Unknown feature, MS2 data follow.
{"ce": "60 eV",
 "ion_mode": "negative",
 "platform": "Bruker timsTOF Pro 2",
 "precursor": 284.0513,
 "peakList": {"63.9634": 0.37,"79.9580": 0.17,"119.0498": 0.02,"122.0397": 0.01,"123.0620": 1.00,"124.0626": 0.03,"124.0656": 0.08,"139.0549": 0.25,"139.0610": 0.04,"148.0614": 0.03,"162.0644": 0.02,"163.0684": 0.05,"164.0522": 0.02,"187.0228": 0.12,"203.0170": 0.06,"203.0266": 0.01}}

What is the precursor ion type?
[M-H]-
Anyone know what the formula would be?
C11H12FN3O3S
Substructures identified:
aniline nitrogen, sulfonamide, benzene ring, aryl fluoride
Enter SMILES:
Cc1cc(S(=O)(=O)Nc2nonc2C)cc(C)c1F
